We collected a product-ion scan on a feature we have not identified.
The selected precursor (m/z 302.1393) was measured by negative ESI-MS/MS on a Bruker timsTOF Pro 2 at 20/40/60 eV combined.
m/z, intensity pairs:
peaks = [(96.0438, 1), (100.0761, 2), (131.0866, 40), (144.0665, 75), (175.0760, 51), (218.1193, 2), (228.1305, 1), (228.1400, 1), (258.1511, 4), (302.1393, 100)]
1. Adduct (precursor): [M-H]-
2. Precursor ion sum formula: C17H20NO4-
3. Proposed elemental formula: C17H21NO4
4. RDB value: 8
5. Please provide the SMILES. O=C(O)CC1CN(C(=O)C2CCCc3ccccc32)CCO1
